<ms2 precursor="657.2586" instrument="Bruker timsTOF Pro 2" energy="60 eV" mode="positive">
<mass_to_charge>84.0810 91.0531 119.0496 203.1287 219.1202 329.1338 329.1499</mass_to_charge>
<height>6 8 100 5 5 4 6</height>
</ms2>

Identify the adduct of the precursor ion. [2M+H]+
Calc. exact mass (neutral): 328.1245
Give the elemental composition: C18H20N2O2S
Fragmentation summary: 119.0496 C8H7O+, 91.0531 C7H7+, 84.0810 C5H10N+
Output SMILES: Cc1ccc(C(=O)N2CCC(NC(=O)c3ccsc3)CC2)cc1
